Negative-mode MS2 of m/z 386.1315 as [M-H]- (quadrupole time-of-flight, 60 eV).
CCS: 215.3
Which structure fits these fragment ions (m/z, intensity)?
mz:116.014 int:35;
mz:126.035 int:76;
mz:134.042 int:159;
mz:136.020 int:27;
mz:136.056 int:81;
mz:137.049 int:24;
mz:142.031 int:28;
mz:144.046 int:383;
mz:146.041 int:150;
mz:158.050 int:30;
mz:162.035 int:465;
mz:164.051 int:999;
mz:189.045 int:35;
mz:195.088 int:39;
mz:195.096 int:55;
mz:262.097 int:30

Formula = C20H19F2N3O3
Smiles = O=C1CCc2cc(C(=O)Nc3cc(F)cc(N4CCOCC4)c3)c(F)cc2N1
